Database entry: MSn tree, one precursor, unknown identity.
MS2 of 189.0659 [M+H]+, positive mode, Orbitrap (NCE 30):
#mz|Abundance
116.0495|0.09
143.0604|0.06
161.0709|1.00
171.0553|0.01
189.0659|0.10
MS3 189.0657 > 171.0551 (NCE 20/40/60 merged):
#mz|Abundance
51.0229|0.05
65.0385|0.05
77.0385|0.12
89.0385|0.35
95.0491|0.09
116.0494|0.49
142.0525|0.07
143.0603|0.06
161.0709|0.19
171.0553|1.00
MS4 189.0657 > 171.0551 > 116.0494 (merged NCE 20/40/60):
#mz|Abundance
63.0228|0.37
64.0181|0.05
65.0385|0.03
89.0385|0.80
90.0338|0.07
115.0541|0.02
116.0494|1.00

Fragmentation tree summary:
C10H9N2O2+ -(H2O)-> C10H7N2O+ -(C2HNO)-> C8H6N+
Formula: C10H8N2O2
Smiles: Nc1cc(C(=O)O)nc2ccccc12
